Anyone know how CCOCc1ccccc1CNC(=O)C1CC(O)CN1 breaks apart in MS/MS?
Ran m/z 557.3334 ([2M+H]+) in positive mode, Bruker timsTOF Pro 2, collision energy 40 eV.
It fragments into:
#ProductMz | Relative
233.130 | 1000
187.123 | 394
86.061 | 311
170.096 | 307
120.080 | 236
166.121 | 65
138.093 | 46
Ion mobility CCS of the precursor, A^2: 227.2
